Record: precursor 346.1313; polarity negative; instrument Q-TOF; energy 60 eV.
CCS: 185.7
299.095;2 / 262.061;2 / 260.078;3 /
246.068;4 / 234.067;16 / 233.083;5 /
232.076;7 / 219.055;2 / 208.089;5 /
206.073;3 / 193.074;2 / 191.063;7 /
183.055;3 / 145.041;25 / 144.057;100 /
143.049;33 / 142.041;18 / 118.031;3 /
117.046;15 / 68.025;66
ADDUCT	[M-H]-
NEUTRAL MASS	347.1382
CANDIDATE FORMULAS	C10H19FN9O2P (+0.7 ppm), C19H17N5O2 (+1.0 ppm), C19H25NOS2 (+2.4 ppm), C10H23ClFN5O5 (+4.0 ppm); 63 CHNOPSFCl formulas within 10 ppm
FORMULA	C19H17N5O2
PRECURSOR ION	C19H16N5O2-
NAME	N-[2-(cyclopropylcarbamoyl)phenyl]-4-(1H-1,2,4-triazol-1-yl)benzamide
SMILES	O=C(Nc1ccccc1C(=O)NC1CC1)c1ccc(-n2cncn2)cc1
